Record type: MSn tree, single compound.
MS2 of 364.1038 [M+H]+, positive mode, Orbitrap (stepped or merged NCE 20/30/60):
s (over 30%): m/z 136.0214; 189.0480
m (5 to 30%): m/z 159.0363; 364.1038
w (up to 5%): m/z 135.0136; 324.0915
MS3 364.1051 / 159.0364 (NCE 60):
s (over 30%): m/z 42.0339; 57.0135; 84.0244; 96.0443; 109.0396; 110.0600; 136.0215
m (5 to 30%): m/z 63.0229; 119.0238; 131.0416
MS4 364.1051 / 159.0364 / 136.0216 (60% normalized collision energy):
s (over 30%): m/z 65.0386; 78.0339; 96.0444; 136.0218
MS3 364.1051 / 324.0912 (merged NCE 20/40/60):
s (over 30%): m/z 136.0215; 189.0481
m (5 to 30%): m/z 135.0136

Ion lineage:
C16H16F2N5OS+, minus C10H11N3S gives C6H5F2N2O+
C16H16F2N5OS+, minus F2H2 gives C16H14N5OS+
FORMULA	C16H15F2N5OS
SMILES	Cn1ncc(C(=O)NCCc2nc(-c3ccccn3)cs2)c1C(F)F
